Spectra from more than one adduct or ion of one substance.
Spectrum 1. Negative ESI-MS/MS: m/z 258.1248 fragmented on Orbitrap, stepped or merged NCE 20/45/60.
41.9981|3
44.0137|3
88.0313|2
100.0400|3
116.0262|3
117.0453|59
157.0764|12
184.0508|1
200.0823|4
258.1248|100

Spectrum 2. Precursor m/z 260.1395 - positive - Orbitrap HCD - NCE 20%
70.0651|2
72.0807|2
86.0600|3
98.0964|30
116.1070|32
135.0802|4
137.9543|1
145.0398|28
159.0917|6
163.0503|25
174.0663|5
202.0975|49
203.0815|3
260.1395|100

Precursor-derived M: 259.1321 from 258.1248 as [M-H]-; 259.1322 from 260.1395 as [M+H]+.
{"formula": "C14H17N3O2", "fragments": "from the [M-H]- precursor, 200.0823 C11H10N3O-, 117.0453 C7H5N2-, 44.0137 CH2NO-", "smiles": "CC1CN(C(=O)c2n[nH]c3ccccc23)CCCO1"}
